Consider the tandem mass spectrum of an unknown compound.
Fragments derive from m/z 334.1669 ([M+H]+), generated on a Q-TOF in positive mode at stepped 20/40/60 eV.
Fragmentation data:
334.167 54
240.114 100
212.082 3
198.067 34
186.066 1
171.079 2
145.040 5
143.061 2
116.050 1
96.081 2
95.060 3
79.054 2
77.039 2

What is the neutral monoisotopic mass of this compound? 333.1590. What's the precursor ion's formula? C19H20N5O+. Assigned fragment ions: 240.114 C14H14N3O+; 212.082 C12H10N3O+; 198.067 C11H8N3O+; 95.060 C5H7N2+. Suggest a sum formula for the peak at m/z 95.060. C5H7N2+. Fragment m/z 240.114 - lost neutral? C5H6N2. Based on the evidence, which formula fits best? C19H19N5O. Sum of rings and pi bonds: 13. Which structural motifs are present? amide, benzene ring, imidazole. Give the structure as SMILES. n1nc(C(=O)Nc2ccccc2-c2ncc3n2CCCC3)ccc1C.
